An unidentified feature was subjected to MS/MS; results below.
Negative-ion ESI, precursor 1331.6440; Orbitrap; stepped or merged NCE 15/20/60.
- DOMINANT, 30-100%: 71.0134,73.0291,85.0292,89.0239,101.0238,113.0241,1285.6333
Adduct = [M+HCOO]-
Formula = C60H102O29
Name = Mogroside V
Smiles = CC(CCC(OC1OC(COC2OC(CO)C(O)C(O)C2O)C(O)C(O)C1OC1OC(CO)C(O)C(O)C1O)C(C)(C)O)C1CCC2(C)C3CC=C4C(CCC(OC5OC(COC6OC(CO)C(O)C(O)C6O)C(O)C(O)C5O)C4(C)C)C3(C)C(O)CC12C
